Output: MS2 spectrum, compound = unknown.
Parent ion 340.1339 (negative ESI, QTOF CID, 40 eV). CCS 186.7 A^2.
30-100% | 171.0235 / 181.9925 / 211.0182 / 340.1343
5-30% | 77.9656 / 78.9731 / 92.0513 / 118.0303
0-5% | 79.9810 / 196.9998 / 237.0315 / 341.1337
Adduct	[M-H]-
Formula	C15H23N3O4S
Rdbe	6
Smiles	CCC1(C)COCCN1CC(=O)Nc1ccc(S(N)(=O)=O)cc1
